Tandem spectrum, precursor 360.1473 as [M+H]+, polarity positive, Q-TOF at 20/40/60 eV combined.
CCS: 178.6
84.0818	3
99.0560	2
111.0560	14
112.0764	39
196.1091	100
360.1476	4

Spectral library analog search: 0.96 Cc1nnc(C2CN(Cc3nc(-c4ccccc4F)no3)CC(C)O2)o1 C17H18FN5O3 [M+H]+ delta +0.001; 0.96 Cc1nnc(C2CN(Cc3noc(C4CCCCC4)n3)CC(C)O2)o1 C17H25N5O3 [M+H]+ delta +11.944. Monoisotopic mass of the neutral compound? 359.1394. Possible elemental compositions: C17H18FN5O3 (+1.8 ppm), C15H23FN3O4P (-2.8 ppm), C13H27Cl2N3O4 (+6.0 ppm); 67 CHNOPSFCl formulas within 10 ppm. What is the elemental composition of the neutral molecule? C17H18FN5O3. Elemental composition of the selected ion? C17H19FN5O3+. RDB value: 11. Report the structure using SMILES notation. o1nc(-c2ccc(F)cc2)nc1CN1CC(C)OC(c2nnc(C)o2)C1.
